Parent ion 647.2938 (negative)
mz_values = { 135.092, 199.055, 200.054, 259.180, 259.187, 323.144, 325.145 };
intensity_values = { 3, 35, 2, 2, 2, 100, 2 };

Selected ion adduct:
[2M-H]-
What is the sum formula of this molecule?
C16H24N2O3S
Formula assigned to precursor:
C32H47N4O6S2-
2D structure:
CCc1ccc(NC(=O)CC2CCCCC2)cc1S(N)(=O)=O
Known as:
2-cyclohexyl-N-(4-ethyl-3-sulfamoylphenyl)acetamide
Instrument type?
Bruker timsTOF Pro 2
CE:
60 eV
CCS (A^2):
251.0
